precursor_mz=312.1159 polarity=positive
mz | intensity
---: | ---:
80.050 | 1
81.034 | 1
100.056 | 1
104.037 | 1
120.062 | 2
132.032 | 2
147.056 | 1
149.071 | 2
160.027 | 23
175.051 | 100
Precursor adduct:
[M+H]+
Monoisotopic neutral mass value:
311.1081
So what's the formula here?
C14H15F2N3O3
Assigned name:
5,5-difluoro-1-{4-methoxypyrazolo[1,5-a]pyridine-3-carbonyl}piperidin-3-ol
Proposed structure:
C1(O)CN(C(=O)c2cnn3cccc(OC)c23)CC(F)(F)C1
Which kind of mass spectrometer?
Bruker timsTOF Pro 2
CE:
40 eV
Collision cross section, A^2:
164.0
